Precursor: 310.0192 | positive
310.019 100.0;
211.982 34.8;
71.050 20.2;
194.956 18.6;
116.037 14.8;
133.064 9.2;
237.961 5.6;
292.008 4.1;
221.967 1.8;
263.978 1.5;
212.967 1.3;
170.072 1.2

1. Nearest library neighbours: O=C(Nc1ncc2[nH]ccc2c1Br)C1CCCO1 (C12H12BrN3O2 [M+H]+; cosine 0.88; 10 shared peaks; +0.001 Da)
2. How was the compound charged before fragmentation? [M+H]+
3. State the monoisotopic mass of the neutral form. 309.0113
4. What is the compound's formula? C12H12BrN3O2
5. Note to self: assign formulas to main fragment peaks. 211.982 C7H7BrN3+; 194.956 C7H4BrN2+; 71.050 C4H7O+
6. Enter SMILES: c1c(NC(=O)C2CCCO2)nc2[nH]ccc2c1Br
7. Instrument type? Bruker timsTOF Pro 2
8. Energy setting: stepped 20/40/60 eV
9. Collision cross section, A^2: 160.8
